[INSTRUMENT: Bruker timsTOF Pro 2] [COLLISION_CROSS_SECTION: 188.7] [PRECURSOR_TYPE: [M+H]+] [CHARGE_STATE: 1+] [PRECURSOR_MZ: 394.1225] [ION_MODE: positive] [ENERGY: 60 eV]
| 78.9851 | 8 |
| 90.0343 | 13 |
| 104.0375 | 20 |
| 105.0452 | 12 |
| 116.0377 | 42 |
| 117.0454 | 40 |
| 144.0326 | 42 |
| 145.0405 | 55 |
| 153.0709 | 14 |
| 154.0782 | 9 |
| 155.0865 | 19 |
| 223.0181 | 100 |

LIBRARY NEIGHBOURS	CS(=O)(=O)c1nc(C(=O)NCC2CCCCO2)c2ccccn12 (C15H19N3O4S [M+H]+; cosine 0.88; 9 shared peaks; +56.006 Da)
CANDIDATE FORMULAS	C21H19N3O3S (+1.3 ppm), C18H23N3O3S2 (-7.3 ppm), C20H18F3NO4 (-9.1 ppm), C11H20F4N5O4P (-9.4 ppm); 148 CHNOPSFCl formulas within 10 ppm
FORMULA	C21H19N3O3S
SMILES	CS(=O)(=O)c1nc(C(=O)NCCc2cccc3ccccc23)c2ccccn12
